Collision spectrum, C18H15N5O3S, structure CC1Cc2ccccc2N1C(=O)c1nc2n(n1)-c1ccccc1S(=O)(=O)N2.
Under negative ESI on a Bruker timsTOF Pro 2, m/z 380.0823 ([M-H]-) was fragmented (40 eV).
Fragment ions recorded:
380.083 128
332.116 420
320.104 175
316.122 379
304.123 111
276.115 93
173.047 117
172.039 77
157.052 999
156.044 465
133.041 210
132.082 497
132.033 82
130.066 57
118.030 370
116.050 83
102.035 95
CCS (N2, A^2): 188.8
